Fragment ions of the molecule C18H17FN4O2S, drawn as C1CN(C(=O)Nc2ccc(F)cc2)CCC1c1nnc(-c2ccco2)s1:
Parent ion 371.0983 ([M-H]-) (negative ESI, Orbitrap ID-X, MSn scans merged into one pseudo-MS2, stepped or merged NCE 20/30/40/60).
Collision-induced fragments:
Ion m/z | intensity
97.9827 | 100
234.0695 | 99
110.0407 | 98
371.0965 | 58
57.9754 | 34
136.0198 | 34
41.9982 | 32
126.0014 | 31
65.0029 | 28
141.0122 | 27
90.0346 | 11
124.9936 | 10
